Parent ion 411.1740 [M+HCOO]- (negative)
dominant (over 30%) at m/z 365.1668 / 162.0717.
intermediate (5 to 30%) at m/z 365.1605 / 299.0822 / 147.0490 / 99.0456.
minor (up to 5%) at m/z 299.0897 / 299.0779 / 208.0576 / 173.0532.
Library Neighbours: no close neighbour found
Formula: C19H24F2N2O3
Smiles: CC1OCCC12CN(C(=O)NCC1(c3ccc(F)cc3F)CC1)CCO2
Instrument: Bruker timsTOF Pro 2
Collision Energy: stepped 20/40/60 eV
Ccs: 190.5
